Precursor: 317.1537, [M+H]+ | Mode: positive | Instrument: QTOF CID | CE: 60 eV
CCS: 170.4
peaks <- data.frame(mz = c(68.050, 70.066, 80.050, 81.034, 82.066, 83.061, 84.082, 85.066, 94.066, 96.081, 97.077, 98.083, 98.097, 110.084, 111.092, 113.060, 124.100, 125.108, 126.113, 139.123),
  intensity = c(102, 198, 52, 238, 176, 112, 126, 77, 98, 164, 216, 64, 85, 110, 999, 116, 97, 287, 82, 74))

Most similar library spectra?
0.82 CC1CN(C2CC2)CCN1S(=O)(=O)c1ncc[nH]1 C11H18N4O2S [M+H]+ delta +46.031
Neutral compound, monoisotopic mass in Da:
316.1457
Elemental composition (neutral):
C14H24N2O4S
What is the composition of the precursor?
C14H25N2O4S+
Exercise: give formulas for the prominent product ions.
125.108 C7H13N2+, 111.092 C6H11N2+, 97.077 C5H9N2+, 96.081 C6H10N+, 84.082 C5H10N+, 82.066 C5H8N+, 81.034 C5H5O+, 70.066 C4H8N+
Functional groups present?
ester; methoxy; tertiary amine; sulfonamide; piperazine
Any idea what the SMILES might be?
COC(=O)C1(CS(=O)(=O)N2CCN(C3CC3)CC2C)CC1
